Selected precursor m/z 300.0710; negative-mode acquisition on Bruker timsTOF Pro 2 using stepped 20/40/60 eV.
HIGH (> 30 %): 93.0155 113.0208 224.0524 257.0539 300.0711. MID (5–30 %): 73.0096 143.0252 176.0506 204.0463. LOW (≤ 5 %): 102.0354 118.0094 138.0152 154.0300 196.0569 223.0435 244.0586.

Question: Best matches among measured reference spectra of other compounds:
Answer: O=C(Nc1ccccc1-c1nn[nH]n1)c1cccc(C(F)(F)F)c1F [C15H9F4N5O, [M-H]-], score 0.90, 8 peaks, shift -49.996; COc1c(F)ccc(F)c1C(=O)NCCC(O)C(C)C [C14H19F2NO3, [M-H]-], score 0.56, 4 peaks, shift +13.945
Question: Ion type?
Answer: [M-H]-
Question: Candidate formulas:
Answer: C9H21ClN3O2PS (+0.7 ppm), C14H9F2N5O (+2.5 ppm), C10H14F3NO6 (+3.2 ppm), C11H22Cl2NO2P (+5.8 ppm); 44 CHNOPSFCl formulas within 10 ppm
Question: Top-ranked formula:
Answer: C14H9F2N5O
Question: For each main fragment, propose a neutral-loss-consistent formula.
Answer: 113.0208 C6H3F2-
Question: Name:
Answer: 2,5-difluoro-N-[2-(2H-1,2,3,4-tetrazol-5-yl)phenyl]benzamide
Question: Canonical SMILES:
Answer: c1(NC(=O)c2cc(F)ccc2F)ccccc1-c1nn[nH]n1
